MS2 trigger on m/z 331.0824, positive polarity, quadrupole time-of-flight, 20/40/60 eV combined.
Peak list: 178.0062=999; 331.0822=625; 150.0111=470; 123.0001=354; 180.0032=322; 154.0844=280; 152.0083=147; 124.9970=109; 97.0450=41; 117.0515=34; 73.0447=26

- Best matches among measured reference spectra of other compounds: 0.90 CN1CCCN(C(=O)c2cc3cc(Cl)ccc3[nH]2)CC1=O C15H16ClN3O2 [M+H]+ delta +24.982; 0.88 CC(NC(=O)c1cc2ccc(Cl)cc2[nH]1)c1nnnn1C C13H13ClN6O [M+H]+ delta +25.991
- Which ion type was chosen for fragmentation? [M+H]+
- Calculate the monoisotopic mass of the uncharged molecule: 330.0747
- Which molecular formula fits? C15H14ClF3N2O
- What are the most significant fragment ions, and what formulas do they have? 178.0062 C9H5ClNO+, 154.0844 C6H11F3N+, 117.0515 C6H7F2+, 97.0450 C6H6F+
- Annotated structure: O=C(c1[nH]c2ccccc2c1Cl)N1CC(CCC(F)(F)F)C1
